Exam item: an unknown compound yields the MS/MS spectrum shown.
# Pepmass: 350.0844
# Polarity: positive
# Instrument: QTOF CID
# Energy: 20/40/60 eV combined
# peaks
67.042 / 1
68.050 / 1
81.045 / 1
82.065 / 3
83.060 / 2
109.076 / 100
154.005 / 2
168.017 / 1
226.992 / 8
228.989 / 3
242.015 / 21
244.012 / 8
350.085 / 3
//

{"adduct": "[M+H]+", "neutral_mass": "349.0764", "precursor_ion": "C15H17ClN5OS+", "fragments": "242.015 C9H9ClN3OS+, 226.992 C8H6ClN3OS+, 109.076 C6H9N2+", "formula": "C15H16ClN5OS", "rdbe": "10", "groups": "methoxy, thioether, benzene ring, pyrazole, aryl chloride", "smiles": "COc1ccc(Cl)cc1-c1nnc(SCCc2ccnn2C)[nH]1"}
